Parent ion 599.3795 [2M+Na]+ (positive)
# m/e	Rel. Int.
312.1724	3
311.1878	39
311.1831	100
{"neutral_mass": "288.1950", "formula": "C16H24N4O", "precursor_ion": "C32H48N8NaO2+", "fragments": "311.1831 C16H24N4NaO+", "instrument": "Bruker timsTOF Pro 2", "collision_energy": "20 eV", "ccs": "244.4"}
